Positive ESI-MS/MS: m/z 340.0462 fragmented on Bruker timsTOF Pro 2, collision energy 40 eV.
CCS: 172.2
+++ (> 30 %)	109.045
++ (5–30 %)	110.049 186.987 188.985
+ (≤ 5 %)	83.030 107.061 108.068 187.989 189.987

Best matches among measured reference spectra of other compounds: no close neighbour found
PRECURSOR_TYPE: [M+H]+
Monoisotopic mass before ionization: 339.0383
Give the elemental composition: C14H15BrFN3O
Anything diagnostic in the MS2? 109.045 = fluorobenzyl
Annotation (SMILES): Cc1nn(CC(=O)NCc2ccccc2F)c(C)c1Br
